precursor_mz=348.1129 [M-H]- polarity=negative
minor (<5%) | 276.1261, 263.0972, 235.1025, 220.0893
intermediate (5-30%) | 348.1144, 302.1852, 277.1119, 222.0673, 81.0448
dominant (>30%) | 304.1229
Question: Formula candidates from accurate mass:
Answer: C10H20ClN9OS (+0.5 ppm), C17H20ClN3O3 (+2.5 ppm), C12H20FN5O4S (-5.2 ppm); 82 CHNOPSFCl formulas within 10 ppm
Question: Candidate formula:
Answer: C17H20ClN3O3
Question: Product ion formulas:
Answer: 304.1229 C16H19ClN3O-; 222.0673 C13H8N3O-; 81.0448 C4H5N2-
Question: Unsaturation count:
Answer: 9
Question: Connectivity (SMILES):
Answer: CC(C)CN(Cc1cccc(Cl)c1)C(=O)c1cc(C(=O)O)nn1C
Question: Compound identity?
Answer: 5-{[(3-chlorophenyl)methyl](2-methylpropyl)carbamoyl}-1-methyl-1H-pyrazole-3-carboxylic acid
Question: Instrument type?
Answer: Bruker timsTOF Pro 2
Question: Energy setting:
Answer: 20 eV
Question: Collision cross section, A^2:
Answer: 193.3
